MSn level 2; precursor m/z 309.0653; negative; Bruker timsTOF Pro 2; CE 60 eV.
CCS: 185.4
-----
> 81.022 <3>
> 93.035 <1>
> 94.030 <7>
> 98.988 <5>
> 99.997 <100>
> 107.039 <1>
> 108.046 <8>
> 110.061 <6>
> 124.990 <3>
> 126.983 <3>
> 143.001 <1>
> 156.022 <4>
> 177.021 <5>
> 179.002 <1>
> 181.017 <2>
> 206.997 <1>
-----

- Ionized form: [M-H]-
- Identify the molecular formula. C14H15ClN2O4
- Main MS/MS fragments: 110.061 C6H8NO-, 108.046 C6H6NO-, 99.997 C4H3ClN-, 98.988 C4H2ClN-, 94.030 C5H4NO-
- Substructure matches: carboxylic acid; amide; furan; aryl chloride
- Write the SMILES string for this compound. CCn1cc(Cl)cc1C(=O)NCc1cc(C(=O)O)c(C)o1
- Proper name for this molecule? 5-{[(4-chloro-1-ethyl-1H-pyrrol-2-yl)formamido]methyl}-2-methylfuran-3-carboxylic acid
